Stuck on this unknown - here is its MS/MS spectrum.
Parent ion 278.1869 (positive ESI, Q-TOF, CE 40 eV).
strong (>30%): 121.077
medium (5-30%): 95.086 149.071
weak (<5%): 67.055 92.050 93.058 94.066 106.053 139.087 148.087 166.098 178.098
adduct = [M+H]+
formula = C15H23N3O2
name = 4-(dimethylamino)-N-{[(1R,2S)-2-hydroxycyclohexyl]methyl}pyridine-2-carboxamide
smiles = CN(C)c1ccnc(C(=O)NCC2CCCCC2O)c1
